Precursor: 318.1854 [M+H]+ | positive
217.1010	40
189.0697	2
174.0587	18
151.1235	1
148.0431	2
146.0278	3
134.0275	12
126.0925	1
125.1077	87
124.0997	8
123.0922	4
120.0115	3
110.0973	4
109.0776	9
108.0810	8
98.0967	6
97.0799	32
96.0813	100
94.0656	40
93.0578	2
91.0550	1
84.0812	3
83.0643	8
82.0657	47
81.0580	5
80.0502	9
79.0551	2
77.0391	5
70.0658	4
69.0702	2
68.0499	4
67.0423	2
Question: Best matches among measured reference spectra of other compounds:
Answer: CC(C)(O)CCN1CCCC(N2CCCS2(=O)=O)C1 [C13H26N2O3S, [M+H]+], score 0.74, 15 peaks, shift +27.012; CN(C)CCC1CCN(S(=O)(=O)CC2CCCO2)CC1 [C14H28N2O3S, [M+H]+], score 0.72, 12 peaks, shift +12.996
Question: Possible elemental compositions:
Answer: C14H27N3O3S (+2.6 ppm), C12H24FN7S (-5.3 ppm), C14H24FN3O4 (+9.6 ppm); 20 CHNOPSFCl formulas within 10 ppm
Question: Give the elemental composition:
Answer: C14H27N3O3S
Question: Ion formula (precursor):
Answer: C14H28N3O3S+
Question: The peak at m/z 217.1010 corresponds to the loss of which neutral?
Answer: C5H11NO
Question: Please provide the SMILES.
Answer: CCN(CC)C(=O)C(C)N1CCC(N2CCCS2(=O)=O)C1
Question: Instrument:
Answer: Bruker timsTOF Pro 2
Question: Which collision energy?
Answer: 60 eV
Question: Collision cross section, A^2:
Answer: 172.0
